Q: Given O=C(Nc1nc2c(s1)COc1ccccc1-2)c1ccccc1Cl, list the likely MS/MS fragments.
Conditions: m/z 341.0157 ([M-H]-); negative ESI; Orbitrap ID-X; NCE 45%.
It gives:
above 30% of base peak at m/z 179.001.
5-30% at m/z 57.975 118.029 [C7H4NO-] 144.045 202.020 341.014 [C17H10ClN2O2S-].
below 5% at m/z 154.990 201.012.
